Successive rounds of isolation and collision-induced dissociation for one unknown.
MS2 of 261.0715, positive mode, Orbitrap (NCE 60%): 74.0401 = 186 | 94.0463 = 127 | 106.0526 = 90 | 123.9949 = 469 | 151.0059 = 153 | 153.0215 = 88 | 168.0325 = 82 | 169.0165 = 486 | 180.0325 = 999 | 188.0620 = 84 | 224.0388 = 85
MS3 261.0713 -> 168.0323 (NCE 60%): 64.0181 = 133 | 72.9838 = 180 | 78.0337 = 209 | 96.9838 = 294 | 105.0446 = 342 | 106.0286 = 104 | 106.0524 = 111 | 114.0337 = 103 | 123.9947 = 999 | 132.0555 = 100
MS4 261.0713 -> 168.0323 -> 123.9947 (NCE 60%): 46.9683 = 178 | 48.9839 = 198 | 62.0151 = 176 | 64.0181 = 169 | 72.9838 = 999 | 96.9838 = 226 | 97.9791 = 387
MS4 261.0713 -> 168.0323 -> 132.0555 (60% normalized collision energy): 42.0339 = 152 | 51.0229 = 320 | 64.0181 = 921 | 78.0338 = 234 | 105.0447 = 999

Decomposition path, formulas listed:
C10H12ClF2N4+ -(C3H5F2N)-> C7H7ClN3+ -(CH4N2)-> C6H3ClN+
C10H12ClF2N4+ -(C3H5F2N)-> C7H7ClN3+ -(ClH)-> C7H6N3+
Q: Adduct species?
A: [M+H]+
Q: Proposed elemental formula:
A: C10H11ClF2N4
Q: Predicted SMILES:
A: Cc1nc(NCC(F)(F)CN)c(Cl)cc1C#N
